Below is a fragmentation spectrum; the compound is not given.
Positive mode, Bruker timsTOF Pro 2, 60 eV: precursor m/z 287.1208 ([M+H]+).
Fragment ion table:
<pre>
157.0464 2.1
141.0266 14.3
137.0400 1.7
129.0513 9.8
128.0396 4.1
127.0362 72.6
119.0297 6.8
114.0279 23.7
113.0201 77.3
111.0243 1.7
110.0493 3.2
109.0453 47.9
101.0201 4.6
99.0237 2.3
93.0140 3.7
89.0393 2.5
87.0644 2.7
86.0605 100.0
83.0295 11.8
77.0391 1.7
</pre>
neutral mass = 286.1129
precursor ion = C13H17F2N2O3+
fragments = 127.0362 C7H5F2+, 114.0279 C6H4F2+, 113.0201 C6H3F2+, 109.0453 C7H6F+, 86.0605 C4H8NO+
diagnostic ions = 109.0453 = fluorobenzyl
formula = C13H16F2N2O3
rdbe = 6
groups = amide; benzene ring; aryl fluoride
smiles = CC(Oc1ccc(F)c(F)c1)C(=O)NCCCC(N)=O
